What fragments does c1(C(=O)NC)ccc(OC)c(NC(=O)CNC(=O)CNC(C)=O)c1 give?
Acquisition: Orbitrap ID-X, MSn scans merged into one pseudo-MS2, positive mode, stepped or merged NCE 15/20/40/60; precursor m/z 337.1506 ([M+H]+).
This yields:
238.1189	10	C11H16N3O3+
181.0972	75	C9H13N2O2+
124.0756	100	C7H10NO+
109.0521	33
100.0392	10	C4H6NO2+
92.0494	19	C6H6N+
80.0494	12
58.0287	40	C2H4NO+
